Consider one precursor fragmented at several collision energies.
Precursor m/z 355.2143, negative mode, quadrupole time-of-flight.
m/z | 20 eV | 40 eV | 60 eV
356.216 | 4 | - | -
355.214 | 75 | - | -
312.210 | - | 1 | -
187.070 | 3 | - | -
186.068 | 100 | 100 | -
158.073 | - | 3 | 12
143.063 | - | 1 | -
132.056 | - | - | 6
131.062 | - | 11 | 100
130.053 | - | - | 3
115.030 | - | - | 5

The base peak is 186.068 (C10H8N3O-) when the collision energy is low and 131.062 (C8H7N2-) when it is high.
Adduct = [M-H]-
Fragments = 186.068 C10H8N3O-, 158.073 C9H8N3-, 131.062 C8H7N2-
Formula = C20H28N4O2
Smiles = Cc1cccc2[nH]c(CNC(=O)N3CCCC(C4CCCCO4)C3)nc12
